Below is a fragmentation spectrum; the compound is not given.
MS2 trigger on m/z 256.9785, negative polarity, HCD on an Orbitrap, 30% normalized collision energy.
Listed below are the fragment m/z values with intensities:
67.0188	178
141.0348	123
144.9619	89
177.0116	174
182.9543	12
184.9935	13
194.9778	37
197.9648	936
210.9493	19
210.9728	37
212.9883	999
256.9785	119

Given [M-H]-, one obtains M = 256.9785 + 1.0073 = 257.9858 Da.
18 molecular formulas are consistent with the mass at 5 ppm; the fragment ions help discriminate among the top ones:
C6H5ClF2N2O5 +1.1 ppm, 85%
C11H8Cl2O3 +2.8 ppm, 99%
C10H8ClO4P +3.5 ppm, 99%
Parsimony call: C11H8Cl2O3 (+2.8 ppm, RDBE 7) beats C10H8ClO4P, which covers the fragments equally but needs more heteroatom kinds.
So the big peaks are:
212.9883 C10H7Cl2O-, loss of carbon dioxide (CO2)
210.9728 C10H5Cl2O-, loss of formic acid (or H2O + CO) (CH2O2)
197.9648 C9H4Cl2O-, loss of C2H3O2
194.9778 C10H5Cl2-, loss of CH2O3
177.0116 C10H6ClO-, loss of CHClO2
144.9619 C6H3Cl2-, loss of C5H4O3
141.0348 C10H5O-, loss of CH2Cl2O2
67.0188 C4H3O-, loss of C7H4Cl2O2
The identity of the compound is O=C(O)C1CC1C(=O)c1ccc(Cl)c(Cl)c1, formula C11H8Cl2O3.
